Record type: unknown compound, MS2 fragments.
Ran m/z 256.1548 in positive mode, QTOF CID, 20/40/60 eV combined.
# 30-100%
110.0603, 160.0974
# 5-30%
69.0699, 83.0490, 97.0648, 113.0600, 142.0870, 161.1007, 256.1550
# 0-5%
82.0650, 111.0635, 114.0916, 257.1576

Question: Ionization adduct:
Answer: [M+H]+
Question: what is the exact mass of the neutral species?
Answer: 255.1471
Question: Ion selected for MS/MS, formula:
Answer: C13H22NO4+
Question: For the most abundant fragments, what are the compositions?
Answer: 160.0974 C7H14NO3+, 110.0603 C6H8NO+, 69.0699 C5H9+
Question: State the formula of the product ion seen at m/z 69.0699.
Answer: C5H9+
Question: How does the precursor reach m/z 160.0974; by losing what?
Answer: C6H8O
Question: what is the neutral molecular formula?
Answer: C13H21NO4
Question: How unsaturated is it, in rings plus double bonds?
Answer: 4
Question: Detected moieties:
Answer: carboxylic acid; amide; methoxy; pyrrolidine
Question: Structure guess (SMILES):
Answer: COCC1(C(=O)O)CCN(C(=O)C2CCCC2)C1
